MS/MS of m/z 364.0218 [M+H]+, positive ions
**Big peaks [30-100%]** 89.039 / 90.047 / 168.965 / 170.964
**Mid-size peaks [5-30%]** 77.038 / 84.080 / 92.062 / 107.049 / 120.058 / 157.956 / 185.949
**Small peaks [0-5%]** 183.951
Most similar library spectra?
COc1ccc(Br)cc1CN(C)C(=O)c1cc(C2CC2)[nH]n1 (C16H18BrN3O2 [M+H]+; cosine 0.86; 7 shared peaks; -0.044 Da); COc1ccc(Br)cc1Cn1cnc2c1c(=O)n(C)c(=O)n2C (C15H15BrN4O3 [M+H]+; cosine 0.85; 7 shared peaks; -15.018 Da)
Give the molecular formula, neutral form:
C13H18BrNO4S
Which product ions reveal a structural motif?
77.038 = phenyl
Record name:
5-bromo-2-methoxy-4-methyl-N-[(oxolan-2-yl)methyl]benzene-1-sulfonamide
Top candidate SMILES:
O(C)c1cc(C)c(Br)cc1S(=O)(=O)NCC1CCCO1
MS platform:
Bruker timsTOF Pro 2
Which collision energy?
60 eV
Collision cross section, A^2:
170.8
